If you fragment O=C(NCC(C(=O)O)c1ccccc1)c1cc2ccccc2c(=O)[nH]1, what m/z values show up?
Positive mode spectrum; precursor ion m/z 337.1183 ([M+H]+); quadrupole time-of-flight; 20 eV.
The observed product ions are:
peak_list = [
    (103.055,55,"C8H7+"),
    (131.050,37,"C9H7O+"),
    (144.045,7,"C9H6NO+"),
    (172.040,51,"C10H6NO2+"),
    (190.050,7,"C10H8NO3+"),
    (201.066,100,"C11H9N2O2+"),
    (274.087,7,"C18H12NO2+"),
    (291.113,33,"C18H15N2O2+"),
    (301.098,6,"C19H13N2O2+"),
    (302.082,3,"C19H12NO3+"),
    (319.108,42,"C19H15N2O3+"),
    (337.119,27,"C19H17N2O4+")
]
